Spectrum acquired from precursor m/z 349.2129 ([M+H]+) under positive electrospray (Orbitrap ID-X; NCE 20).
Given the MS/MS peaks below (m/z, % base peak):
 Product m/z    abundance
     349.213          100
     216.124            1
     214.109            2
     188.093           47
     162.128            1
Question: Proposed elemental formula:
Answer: C20H24N6
Question: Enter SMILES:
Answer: c1ccc(CCCN2CCN(c3cc(-n4cccn4)ncn3)CC2)cc1
